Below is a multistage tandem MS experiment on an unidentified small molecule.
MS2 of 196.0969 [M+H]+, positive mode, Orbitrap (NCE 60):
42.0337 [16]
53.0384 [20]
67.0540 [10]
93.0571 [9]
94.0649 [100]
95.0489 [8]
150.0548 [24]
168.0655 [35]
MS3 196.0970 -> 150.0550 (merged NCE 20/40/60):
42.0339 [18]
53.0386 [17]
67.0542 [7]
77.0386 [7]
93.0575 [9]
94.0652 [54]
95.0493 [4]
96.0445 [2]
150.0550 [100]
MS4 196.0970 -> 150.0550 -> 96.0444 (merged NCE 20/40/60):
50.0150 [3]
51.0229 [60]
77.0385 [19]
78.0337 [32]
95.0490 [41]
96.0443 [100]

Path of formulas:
C10H14NO3+ -(C2H6O)-> C8H8NO2+ -(C3H2O)-> C5H6NO+
{"formula": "C10H13NO3", "smiles": "CCn1c(C)cc(C)c(C(=O)O)c1=O"}
